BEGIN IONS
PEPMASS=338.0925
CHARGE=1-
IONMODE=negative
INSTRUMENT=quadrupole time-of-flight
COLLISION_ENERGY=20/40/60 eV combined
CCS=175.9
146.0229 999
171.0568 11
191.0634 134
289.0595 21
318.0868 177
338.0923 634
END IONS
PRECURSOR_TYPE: [M-H]-. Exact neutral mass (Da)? 339.0995. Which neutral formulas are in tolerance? C12H19ClFN3O5 (+0.1 ppm), C16H14ClN7 (-0.4 ppm), C10H21ClF3N3O2S (+0.8 ppm), C16H13F4N3O (+0.9 ppm), C20H18ClNO2 (-8.3 ppm); 72 CHNOPSFCl formulas within 10 ppm. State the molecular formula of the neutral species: C16H13F4N3O. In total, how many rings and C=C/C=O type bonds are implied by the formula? 10. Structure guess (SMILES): O=C(Nc1ccc2c(c1F)CCNC2)c1cccnc1C(F)(F)F.
